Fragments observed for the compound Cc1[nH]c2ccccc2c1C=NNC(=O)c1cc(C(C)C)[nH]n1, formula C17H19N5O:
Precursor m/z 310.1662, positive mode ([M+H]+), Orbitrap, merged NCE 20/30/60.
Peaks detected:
103.054 (3), 130.065 (31, C9H8N+), 132.081 (3, C9H10N+), 137.071 (6, C7H9N2O+), 142.052 (42, C9H6N2+), 154.097 (11, C7H12N3O+), 155.081 (45), 156.068 (6, C10H8N2+), 157.076 (100, C10H9N2+), 174.103 (13, C10H12N3+), 179.093 (4, C8H11N4O+), 310.166 (78, C17H20N5O+)
